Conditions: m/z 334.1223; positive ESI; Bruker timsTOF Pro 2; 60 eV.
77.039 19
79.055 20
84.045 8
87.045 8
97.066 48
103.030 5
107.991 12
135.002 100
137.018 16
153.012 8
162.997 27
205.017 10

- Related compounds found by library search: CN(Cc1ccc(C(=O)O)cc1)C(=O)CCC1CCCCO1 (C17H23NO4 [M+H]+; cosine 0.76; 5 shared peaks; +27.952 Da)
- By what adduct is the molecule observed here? [M+H]+
- Formulas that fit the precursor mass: C16H19N3O3S (+0.9 ppm), C9H19N9OS2 (-1.1 ppm), C13H20FN3O4S (-2.5 ppm), C15H22Cl2FN3 (-7.4 ppm); 65 CHNOPSFCl formulas within 10 ppm
- What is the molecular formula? C16H19N3O3S
- Exercise: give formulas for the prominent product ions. 162.997 C7H3N2OS+, 135.002 C6H3N2S+, 97.066 C6H9O+
- Predicted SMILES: CC1CN(C(=O)c2nc3cccnc3s2)CC2(CCCOC2)O1
